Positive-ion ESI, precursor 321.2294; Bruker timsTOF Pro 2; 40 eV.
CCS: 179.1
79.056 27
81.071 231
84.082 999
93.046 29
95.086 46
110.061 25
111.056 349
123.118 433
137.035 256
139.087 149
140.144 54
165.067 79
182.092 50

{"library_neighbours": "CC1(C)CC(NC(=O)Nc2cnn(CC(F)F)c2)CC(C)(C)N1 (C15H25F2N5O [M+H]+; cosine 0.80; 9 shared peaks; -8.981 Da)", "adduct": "[M+H]+", "candidate_formulas": "C17H28N4O2 (+2.8 ppm), C16H33ClN2O2 (-2.9 ppm), C14H32N4O2S (-7.7 ppm); 12 CHNOPSFCl formulas within 10 ppm", "formula": "C17H28N4O2", "fragments": "137.035 C6H5N2O2+, 123.118 C9H15+, 111.056 C5H7N2O+, 84.082 C5H10N+, 81.071 C6H9+", "smiles": "CCOc1ncccc1NC(=O)NC1CC(C)(C)NC(C)(C)C1"}
